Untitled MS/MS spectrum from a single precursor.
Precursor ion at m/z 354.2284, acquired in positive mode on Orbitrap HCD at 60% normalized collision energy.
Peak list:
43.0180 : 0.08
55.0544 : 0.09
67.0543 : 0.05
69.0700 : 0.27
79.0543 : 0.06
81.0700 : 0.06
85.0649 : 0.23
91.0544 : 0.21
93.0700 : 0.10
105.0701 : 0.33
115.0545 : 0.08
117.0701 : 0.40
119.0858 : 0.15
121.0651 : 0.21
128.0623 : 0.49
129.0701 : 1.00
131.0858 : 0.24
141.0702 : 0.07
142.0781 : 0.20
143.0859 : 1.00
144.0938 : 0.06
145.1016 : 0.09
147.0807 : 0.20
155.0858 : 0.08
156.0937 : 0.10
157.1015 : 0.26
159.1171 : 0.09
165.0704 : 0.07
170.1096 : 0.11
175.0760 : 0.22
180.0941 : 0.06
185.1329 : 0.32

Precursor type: [M+NH4]+
Molecular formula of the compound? C19H28O5
Proposed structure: C=C1C(=O)OC2CC(C)=C(C(C)CCCO)C(OC(=O)C(C)C)C12
Any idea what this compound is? 6-O-Isobutyrylbritannilactone
